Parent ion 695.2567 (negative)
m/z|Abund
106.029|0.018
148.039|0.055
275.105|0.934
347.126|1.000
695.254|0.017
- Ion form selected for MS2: [2M-H]-
- What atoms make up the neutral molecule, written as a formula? C17H20N2O6
- Which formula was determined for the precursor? C34H39N4O12-
- What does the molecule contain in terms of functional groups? carboxylic acid, amide, lactam, benzene ring
- Best-matching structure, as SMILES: OC(=O)CCN(C(=O)c1ccc2c(c1)OCC(=O)N2)C1CCOCC1
- Proper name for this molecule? 3-[N-(oxan-4-yl)-1-(3-oxo-3,4-dihydro-2H-1,4-benzoxazin-7-yl)formamido]propanoic acid
- MS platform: Bruker timsTOF Pro 2
- Which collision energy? 20/40/60 eV combined
- CCS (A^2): 250.9
